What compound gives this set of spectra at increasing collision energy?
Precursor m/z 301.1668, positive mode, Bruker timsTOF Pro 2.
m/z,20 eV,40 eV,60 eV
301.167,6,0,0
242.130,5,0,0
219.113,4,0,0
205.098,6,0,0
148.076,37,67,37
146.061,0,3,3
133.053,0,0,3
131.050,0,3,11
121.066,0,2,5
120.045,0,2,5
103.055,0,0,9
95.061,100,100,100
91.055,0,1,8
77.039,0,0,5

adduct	[M+H]+
fragments	148.076 C9H10NO+; 131.050 C9H7O+; 95.061 C5H7N2+
formula	C16H20N4O2
smiles	CN(Cc1cnn(C)c1)C(=O)C1NCCOc2ccccc21
